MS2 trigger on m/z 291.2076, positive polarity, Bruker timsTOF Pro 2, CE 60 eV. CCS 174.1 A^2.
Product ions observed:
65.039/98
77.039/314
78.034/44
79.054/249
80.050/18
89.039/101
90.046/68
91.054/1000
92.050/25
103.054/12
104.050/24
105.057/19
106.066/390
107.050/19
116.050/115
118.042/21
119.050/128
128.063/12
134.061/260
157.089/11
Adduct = [M+H]+
Formula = C17H26N2O2
Smiles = CC(C)CC(=O)NCc1cccc(C(=O)NC(C)CC)c1
